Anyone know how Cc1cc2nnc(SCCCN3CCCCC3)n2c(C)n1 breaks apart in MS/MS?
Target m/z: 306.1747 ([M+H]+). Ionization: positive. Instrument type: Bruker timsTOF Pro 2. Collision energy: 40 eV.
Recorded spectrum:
strong (>30%): 221.086 [C10H13N4S+] 126.128 [C8H16N+] 98.097 [C6H12N+]
medium (5-30%): 193.055 [C8H9N4S+] 180.049
weak (<5%): 223.082 158.099 [C8H16NS+] 149.083 [C7H9N4+] 73.011 [C3H5S+] 70.065 [C4H8N+]
